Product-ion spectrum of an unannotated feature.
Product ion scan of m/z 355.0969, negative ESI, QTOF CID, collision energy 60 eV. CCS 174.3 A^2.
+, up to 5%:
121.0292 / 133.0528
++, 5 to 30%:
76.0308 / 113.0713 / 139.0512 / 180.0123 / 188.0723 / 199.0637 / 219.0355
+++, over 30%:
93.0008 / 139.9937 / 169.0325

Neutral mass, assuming [M+HCOO]-: 355.0969 - 44.9982 = 310.0987 Da.
57 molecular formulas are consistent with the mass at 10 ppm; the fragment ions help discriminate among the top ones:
C14H18N2O4S -0.1 ppm, 100%
C12H12F2N6O2 -0.9 ppm, 100%
C7H13ClF2N10 +1.8 ppm, 100%
C15H14N6S -4.4 ppm, 100%
In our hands C14H18N2O4S and C15H14N6S covered the product ions equally; we went with C14H18N2O4S (-0.1 ppm, RDBE 7).
Here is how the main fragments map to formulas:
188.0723 C11H10NO2-, loss of C4H9NO4S
180.0123 C8H6NO2S-, loss of C7H13NO4
169.0325 C8H9O2S-, loss of C7H10N2O4
139.9937 C6H4O2S-, loss of C9H15N2O4
139.0512 C6H7N2O2-, loss of C9H12O4S
113.0713 C5H9N2O-, loss of C10H10O5S
93.0008 C2H5O2S-, loss of C13H14N2O4
Which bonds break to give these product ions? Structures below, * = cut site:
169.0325 *c1ccc(S(=O)(=O)CC)cc1
139.9937 *c1ccc(S(*)(=O)=O)cc1
139.0512 *C(=O)N1CCCC1C(N)=O
113.0713 *N1CCCC1C(N)=O
Top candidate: (2S)-1-[4-(ethanesulfonyl)benzoyl]pyrrolidine-2-carboxamide, C14H18N2O4S, SMILES CCS(=O)(=O)c1ccc(C(=O)N2CCCC2C(N)=O)cc1
